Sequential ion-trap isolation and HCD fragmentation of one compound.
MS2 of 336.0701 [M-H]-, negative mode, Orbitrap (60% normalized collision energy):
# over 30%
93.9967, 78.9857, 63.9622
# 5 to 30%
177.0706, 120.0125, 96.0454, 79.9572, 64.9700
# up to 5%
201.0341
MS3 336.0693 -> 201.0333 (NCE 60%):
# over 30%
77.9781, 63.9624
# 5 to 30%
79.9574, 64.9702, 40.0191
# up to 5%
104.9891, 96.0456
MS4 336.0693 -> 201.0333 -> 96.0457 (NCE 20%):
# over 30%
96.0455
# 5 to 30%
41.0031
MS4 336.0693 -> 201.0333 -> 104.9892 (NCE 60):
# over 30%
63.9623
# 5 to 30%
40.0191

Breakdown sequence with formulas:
C11H18N3O5S2- -(C4H9NO2S)-> C7H9N2O3S- -(C2H3NO2S)-> C5H6NO-
C11H18N3O5S2- -(C4H9NO2S)-> C7H9N2O3S- -(C5H6NO)-> C2H3NO2S-
Question: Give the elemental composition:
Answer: C11H19N3O5S2
Question: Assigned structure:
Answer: Cc1cc(CS(=O)(=O)N2CCN(S(C)(=O)=O)C(C)C2)on1
